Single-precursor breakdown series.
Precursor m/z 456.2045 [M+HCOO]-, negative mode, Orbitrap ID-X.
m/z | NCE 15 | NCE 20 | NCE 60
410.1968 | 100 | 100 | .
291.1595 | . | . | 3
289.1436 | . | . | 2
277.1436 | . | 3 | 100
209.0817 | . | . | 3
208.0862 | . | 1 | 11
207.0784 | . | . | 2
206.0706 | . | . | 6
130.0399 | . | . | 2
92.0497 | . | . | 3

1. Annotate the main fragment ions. 410.1968 C25H24N5O-
2. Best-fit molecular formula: C25H25N5O
3. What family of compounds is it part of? Pyrroles / Substituted pyrroles
4. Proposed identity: N-PHENYL-2-[7-PHENYL-4-(PIPERIDIN-1-YL)-5H-PYRROLO[3,2-D]PYRIMIDIN-5-YL]ACETAMIDE
5. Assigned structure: O=C(Cn1cc(-c2ccccc2)c2ncnc(N3CCCCC3)c21)Nc1ccccc1
